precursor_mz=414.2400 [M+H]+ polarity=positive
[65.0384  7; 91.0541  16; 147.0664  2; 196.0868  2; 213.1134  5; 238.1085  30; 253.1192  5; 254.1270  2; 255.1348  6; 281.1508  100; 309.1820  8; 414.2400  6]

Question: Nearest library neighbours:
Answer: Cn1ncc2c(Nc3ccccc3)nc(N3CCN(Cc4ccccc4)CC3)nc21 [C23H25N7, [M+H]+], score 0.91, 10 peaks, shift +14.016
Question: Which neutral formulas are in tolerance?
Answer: C24H27N7 (-0.2 ppm), C16H31N9O2S (+1.4 ppm), C13H29F6N7O (-2.6 ppm); 34 CHNOPSFCl formulas within 5 ppm
Question: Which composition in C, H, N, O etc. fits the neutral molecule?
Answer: C24H27N7
Question: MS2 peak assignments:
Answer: 309.1820 C17H21N6+; 281.1508 C15H17N6+; 255.1348 C13H15N6+; 253.1192 C13H13N6+; 238.1085 C13H12N5+; 91.0541 C7H7+; 65.0384 C5H5+
Question: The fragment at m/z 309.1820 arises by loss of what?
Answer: C7H7N
Question: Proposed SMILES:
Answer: c1ccccc1CN1CCN(c2nc(Nc3ccc(C)cc3)c3cnn(C)c3n2)CC1
Question: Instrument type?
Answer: Orbitrap ID-X, MSn scans merged into one pseudo-MS2
Question: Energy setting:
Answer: merged NCE 20/30/40/60
